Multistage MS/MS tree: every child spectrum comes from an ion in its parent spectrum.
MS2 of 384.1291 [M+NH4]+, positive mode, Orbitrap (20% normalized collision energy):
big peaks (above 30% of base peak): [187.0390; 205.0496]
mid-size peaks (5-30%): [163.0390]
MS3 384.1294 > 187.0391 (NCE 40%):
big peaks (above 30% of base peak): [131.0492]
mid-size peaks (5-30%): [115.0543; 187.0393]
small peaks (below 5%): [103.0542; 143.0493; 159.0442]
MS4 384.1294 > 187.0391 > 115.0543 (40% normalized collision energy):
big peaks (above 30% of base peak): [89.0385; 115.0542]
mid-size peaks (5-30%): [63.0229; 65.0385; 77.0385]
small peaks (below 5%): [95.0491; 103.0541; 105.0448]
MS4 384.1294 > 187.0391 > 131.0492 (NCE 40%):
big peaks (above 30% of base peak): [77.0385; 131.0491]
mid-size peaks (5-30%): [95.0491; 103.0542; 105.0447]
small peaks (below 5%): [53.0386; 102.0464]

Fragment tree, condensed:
C17H22NO9+ -(C6H15NO6)-> C11H7O3+ -(C2O3)-> C9H7+
C17H22NO9+ -(C6H15NO6)-> C11H7O3+ -(C2O2)-> C9H7O+
- Molecular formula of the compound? C17H18O9
- Structure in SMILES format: O=C(O)C=Cc1ccc2occc2c1OC1OC(CO)C(O)C(O)C1O
